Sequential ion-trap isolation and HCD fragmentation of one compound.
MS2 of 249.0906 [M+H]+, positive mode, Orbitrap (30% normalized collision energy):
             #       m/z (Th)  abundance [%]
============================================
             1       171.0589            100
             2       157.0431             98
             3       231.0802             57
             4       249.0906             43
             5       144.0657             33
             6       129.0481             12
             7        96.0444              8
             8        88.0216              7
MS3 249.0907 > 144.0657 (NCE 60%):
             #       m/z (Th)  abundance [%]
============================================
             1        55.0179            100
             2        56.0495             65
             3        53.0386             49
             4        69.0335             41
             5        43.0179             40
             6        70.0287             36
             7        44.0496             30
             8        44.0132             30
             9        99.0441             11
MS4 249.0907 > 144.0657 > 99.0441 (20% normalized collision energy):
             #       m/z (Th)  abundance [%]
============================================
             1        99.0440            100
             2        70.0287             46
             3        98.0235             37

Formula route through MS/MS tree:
C9H17N2O4S+ -(C3H7NOS)-> C6H10NO3+ -(CH3NO)-> C5H7O2+
Determine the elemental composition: C9H16N2O4S. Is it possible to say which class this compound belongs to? Organooxygen compounds / Carbohydrates and carbohydrate conjugates. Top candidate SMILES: CCNC1=NC2C(OC(CO)C(O)C2O)S1.
